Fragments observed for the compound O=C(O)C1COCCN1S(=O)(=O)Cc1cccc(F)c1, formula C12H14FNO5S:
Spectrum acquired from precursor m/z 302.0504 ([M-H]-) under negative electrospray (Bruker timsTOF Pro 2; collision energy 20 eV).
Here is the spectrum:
dominant (30-100%): 130.0513 [C5H8NO3-] 173.0077 [C7H6FO2S-] 258.0611 [C11H13FNO3S-] 302.0513 [C12H13FNO5S-] | intermediate (5-30%): 109.0464 [C7H6F-] 171.9993 214.0346 [C9H9FNO2S-] | minor (0-5%): 63.9627 [O2S-] 122.9990 [C2H5NO3S-] 153.0354 164.0876 189.0018 222.0948
